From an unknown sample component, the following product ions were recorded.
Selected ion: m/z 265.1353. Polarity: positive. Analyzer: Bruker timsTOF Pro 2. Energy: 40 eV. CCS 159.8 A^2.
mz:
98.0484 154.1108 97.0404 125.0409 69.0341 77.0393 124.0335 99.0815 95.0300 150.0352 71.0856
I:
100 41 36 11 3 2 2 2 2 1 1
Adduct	[M+H]+
Formula	C14H17FN2O2
Groups	benzene ring, aryl fluoride
Smiles	CC(C)(C)Cc1nnc(COc2ccccc2F)o1
